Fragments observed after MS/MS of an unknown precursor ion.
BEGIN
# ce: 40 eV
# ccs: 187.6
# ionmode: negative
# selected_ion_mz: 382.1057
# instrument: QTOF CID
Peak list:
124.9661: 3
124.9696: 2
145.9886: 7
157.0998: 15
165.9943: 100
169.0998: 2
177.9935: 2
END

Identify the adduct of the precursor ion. [M+HCOO]-. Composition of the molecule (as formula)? C13H18F3N3O2S. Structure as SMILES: O=C(NCCc1nc(C(F)(F)F)cs1)NC1CCC(O)CC1. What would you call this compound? 1-(4-hydroxycyclohexyl)-3-{2-[4-(trifluoromethyl)-1,3-thiazol-2-yl]ethyl}urea.
